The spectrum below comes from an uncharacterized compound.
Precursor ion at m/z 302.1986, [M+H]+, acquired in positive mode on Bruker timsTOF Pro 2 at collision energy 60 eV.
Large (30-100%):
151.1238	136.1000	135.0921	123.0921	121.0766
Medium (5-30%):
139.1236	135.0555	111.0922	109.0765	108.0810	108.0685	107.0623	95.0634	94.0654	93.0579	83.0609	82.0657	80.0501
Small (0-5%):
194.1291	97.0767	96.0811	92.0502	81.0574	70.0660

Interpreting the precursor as [M+H]+ gives M = 302.1986 - 1.0073, i.e. 301.1913 Da.
Neutral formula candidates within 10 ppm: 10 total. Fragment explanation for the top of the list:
C13H24FN5O2 -0.3 ppm, 94%
C14H28N3O2P -2.0 ppm, 94%
C15H28ClN3O -2.5 ppm, 74%
C16H23N5O +3.5 ppm, 95%
C13H27N5OS -7.7 ppm, 92%
Parsimony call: C16H23N5O (+3.5 ppm, RDBE 8) beats C13H24FN5O2, which covers the fragments equally but needs more heteroatom kinds.
Observed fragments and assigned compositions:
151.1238 C9H15N2+, loss of C7H9N3O
139.1236 C8H15N2+, loss of C8H9N3O
136.1000 C8H12N2+, loss of C8H12N3O
135.0921 C8H11N2+, loss of C8H13N3O
123.0921 C7H11N2+, loss of C9H13N3O
121.0766 C7H9N2+, loss of C9H15N3O
93.0579 C6H7N+, loss of C10H17N4O
Substructures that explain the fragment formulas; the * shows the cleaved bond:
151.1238 *Cc1c(CC)nn(C)c1CC
139.1236 *c1c(CC)nn(C)c1CC
136.1000 *c1c(CC)nn(C)c1CC
135.0921 *c1c(CC)nn(C)c1CC
Conclusion: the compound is CCc1nn(C)c(CC)c1CNC(=O)NCc1ccncc1, formula C16H23N5O.
